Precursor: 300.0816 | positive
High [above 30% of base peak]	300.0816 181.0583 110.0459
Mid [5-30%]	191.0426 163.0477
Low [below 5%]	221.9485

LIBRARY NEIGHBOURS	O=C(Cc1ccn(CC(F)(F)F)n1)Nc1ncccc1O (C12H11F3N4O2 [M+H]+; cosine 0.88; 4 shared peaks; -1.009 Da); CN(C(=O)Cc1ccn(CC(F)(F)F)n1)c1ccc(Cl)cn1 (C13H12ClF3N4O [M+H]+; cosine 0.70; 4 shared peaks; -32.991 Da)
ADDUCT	[M+H]+
NEUTRAL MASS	299.0742
CANDIDATE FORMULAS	C10H8F3N7O (+0.3 ppm), C20H10FNO (-1.1 ppm), C8H13N9S2 (+2.6 ppm), C7H9F4N7O2 (-3.6 ppm), C17H11F2NO2 (-4.9 ppm); 25 CHNOPSFCl formulas within 5 ppm
FORMULA	C10H8F3N7O
FRAGMENTS	163.0477 C6H6F3N2+, 110.0459 C3H4N5+
SMILES	FC(F)(F)Cn1ccc(Cc2nc(-c3ncn[nH]3)no2)n1
INSTRUMENT	Orbitrap ID-X
COLLISION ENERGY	20% (normalized)
